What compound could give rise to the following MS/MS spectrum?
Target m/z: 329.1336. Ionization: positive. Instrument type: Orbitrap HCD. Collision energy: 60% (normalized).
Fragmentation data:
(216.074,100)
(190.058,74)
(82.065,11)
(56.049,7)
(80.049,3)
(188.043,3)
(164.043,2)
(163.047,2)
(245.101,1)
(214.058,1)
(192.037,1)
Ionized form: [M+H]+
Main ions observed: 216.074 C9H9F3N3+; 190.058 C7H7F3N3+; 82.065 C5H8N+; 80.049 C5H6N+; 56.049 C3H6N+
Empirical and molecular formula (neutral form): C13H15F3N6O
rdbe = 8
SMILES: Cc1nnc(CN2CCN(c3ccc(C(F)(F)F)nn3)CC2)o1
